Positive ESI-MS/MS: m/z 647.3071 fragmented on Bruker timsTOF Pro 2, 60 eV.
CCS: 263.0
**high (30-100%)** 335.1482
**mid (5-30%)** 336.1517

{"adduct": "[2M+Na]+", "formula": "C17H20N4O2"}
